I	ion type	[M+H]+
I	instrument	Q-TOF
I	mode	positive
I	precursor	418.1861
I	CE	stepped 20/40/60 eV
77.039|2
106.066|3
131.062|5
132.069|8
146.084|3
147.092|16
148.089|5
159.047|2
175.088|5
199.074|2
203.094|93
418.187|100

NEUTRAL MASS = 417.1776
PRECURSOR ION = C21H23F3N5O+
FRAGMENTS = 203.094 C10H11N4O+
FORMULA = C21H22F3N5O
RDBE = 12
GROUPS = amide; benzene ring; pyrazole; trifluoromethyl
SMILES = c1(-c2cc(C(=O)NC3CC(c4ccc(C(F)(F)F)cc4)C3)[nH]n2)c(C)nn(C)c1C
